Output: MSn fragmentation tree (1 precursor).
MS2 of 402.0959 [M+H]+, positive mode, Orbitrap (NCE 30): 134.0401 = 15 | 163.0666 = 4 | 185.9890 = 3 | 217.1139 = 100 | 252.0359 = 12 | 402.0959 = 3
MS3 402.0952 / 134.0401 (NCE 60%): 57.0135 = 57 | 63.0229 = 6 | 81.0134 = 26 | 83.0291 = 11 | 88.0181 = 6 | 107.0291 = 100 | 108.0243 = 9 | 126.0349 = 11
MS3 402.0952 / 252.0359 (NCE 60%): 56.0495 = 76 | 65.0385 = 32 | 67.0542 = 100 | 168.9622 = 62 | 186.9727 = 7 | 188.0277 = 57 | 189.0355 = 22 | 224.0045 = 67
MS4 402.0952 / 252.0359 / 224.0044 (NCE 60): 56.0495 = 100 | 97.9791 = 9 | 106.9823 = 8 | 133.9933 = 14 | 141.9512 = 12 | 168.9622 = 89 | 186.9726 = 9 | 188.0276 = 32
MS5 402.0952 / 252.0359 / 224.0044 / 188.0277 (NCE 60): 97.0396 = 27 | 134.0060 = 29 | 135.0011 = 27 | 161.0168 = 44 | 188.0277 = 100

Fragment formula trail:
C19H18ClFN5S+, minus C11H13ClN4S gives C8H5FN+
C19H18ClFN5S+, minus C8H7FN2 gives C11H11ClN3S+, minus C2H4 gives C9H7ClN3S+, minus ClH gives C9H6N3S+
formula: C19H17ClFN5S
class: Piperidines / Benzylpiperidines
smiles: N(c1ncnc2sc(Cl)cc12)C1CCN(Cc2ccc(F)c(C#N)c2)CC1
